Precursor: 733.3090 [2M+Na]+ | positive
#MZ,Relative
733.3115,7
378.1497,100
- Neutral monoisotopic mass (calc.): 355.1595
- State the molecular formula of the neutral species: C18H23F2NO4
- MS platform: Bruker timsTOF Pro 2
- Which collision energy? 20 eV
- Collision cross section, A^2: 263.3
